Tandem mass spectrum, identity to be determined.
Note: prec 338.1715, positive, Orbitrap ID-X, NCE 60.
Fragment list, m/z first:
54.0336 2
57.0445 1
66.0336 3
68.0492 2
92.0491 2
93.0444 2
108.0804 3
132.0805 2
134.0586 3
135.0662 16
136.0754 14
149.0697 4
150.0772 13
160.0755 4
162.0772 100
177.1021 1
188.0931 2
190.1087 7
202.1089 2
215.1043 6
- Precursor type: [M+H]+
- Exact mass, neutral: 337.1651
- Which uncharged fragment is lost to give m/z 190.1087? C8H8N2O
- Which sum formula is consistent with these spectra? C17H19N7O
- Which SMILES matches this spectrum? Cc1nnc2ccc(N3CC(Cn4nc5c(cc4=O)CCC5)C3)nn12
